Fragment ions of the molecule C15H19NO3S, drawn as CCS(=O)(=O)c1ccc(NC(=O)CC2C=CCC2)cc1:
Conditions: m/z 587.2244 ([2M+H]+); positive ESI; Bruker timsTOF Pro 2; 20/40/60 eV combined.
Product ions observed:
83.086 8 C6H11+
93.059 2 C6H7N+
108.045 3 C6H6NO+
228.067 3
252.106 12 C13H18NO2S+
294.116 100 C15H20NO3S+
Ion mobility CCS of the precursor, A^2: 239.8
